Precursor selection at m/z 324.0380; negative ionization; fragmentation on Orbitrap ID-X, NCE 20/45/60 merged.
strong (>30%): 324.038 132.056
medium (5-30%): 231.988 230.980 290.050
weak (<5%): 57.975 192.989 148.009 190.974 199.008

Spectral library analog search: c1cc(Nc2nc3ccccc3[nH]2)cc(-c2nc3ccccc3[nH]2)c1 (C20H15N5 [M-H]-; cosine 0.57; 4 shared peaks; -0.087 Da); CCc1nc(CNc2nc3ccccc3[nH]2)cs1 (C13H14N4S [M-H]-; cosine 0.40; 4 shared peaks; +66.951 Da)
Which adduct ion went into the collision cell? [M-H]-
Neutral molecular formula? C15H11N5S2
Give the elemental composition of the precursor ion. C15H10N5S2-
Label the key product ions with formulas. 231.988 C9H4N4S2-, 230.980 C9H3N4S2-
Output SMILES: Cc1ccncc1Nc1nc(-c2ccc3nsnc3c2)cs1
